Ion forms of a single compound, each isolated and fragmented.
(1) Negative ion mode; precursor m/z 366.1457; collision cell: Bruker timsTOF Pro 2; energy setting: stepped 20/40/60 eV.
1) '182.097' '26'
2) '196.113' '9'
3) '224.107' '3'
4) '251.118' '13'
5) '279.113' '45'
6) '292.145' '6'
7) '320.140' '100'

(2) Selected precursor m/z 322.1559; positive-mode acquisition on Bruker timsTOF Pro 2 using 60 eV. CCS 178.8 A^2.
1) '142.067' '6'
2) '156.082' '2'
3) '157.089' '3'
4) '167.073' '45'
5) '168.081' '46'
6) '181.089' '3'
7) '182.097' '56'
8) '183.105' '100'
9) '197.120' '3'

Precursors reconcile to 321.1475 from 366.1457 as [M+HCOO]-, 321.1486 from 322.1559 as [M+H]+.
- Molecular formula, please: C19H19N3O2
- Propose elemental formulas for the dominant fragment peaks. from the [M+HCOO]- precursor, 320.140 C19H18N3O2-, 292.145 C18H18N3O-, 279.113 C17H15N2O2-, 251.118 C16H15N2O-, 182.097 C13H12N-
- Annotated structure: Cc1ccc2nc(C3CC3)cc(C(=O)N3CC(O)(CC#N)C3)c2c1
